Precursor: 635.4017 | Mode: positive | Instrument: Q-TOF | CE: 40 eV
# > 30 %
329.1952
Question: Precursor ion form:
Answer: [2M+Na]+
Question: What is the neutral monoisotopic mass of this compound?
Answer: 306.2056
Question: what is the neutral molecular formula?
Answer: C16H26N4O2
Question: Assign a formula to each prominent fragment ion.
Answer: 329.1952 C16H26N4NaO2+
